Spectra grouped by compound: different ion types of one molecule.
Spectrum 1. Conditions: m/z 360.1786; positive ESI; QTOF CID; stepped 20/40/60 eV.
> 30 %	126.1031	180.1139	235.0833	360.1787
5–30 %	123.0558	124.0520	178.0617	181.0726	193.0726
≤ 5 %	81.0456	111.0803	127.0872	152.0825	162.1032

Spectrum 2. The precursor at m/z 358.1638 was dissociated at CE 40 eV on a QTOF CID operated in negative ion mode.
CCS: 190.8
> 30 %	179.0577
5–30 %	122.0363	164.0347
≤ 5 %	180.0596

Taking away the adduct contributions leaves 359.1713 from 360.1786 as [M+H]+; 359.1711 from 358.1638 as [M-H]-.
- Molecular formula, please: C16H21N7O3
- What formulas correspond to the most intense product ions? from the [M-H]- precursor, 179.0577 C7H7N4O2-
- SMILES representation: Cc1nn(C)c(NC(=O)CCn2cnc3c2c(=O)n(C)c(=O)n3C)c1C
